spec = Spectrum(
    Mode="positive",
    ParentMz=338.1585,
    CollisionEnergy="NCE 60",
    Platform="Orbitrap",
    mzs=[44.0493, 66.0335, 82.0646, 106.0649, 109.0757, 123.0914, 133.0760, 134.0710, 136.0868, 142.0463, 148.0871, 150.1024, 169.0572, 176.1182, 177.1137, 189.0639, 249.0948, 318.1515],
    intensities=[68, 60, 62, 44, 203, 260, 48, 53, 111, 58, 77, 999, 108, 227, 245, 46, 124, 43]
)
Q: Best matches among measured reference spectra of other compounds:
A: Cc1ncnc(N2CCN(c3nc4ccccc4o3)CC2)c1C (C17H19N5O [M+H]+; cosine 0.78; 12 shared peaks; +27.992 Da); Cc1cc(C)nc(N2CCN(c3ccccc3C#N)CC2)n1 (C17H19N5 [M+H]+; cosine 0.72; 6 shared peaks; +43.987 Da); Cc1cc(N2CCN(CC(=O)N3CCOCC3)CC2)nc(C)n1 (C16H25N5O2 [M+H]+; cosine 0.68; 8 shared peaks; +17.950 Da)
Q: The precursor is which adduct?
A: [M+H]+
Q: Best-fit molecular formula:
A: C16H18F3N5
Q: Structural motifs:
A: pyridine, piperazine, pyrimidine, trifluoromethyl
Q: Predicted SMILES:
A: Cc1ncnc(N2CCN(c3ccc(C(F)(F)F)nc3)CC2)c1C
